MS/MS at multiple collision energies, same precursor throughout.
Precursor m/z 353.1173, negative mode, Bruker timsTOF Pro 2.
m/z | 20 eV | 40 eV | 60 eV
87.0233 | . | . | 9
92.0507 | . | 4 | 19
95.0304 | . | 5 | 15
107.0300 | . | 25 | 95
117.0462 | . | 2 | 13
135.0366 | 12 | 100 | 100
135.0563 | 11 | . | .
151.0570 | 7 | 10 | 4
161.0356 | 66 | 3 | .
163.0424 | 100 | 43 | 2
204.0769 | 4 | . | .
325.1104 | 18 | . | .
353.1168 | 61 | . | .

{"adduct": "[M-H]-", "fragments": "163.0424 C7H4FN4-, 161.0356 C8H5N2O2-, 135.0563 C7H7N2O-, 117.0462 C7H5N2-, 95.0304 C6H4F-, 92.0507 C6H6N-", "formula": "C17H15FN6O2", "smiles": "NC(=O)c1ccc(NC(=O)C(C)n2nnc(-c3ccc(F)cc3)n2)cc1"}
